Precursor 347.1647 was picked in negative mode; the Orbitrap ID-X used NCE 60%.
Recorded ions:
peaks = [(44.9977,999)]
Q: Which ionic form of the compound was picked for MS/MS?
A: [M+HCOO]-
Q: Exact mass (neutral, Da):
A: 302.1664
Q: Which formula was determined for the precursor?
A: C15H27N2O5S-
Q: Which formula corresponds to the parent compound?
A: C14H26N2O3S
Q: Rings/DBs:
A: 3
Q: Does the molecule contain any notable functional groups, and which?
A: amide, sulfonamide, pyrrolidine
Q: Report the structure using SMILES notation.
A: CC1(C)C(C(=O)NCC2CCN(S(C)(=O)=O)C2)C1(C)C
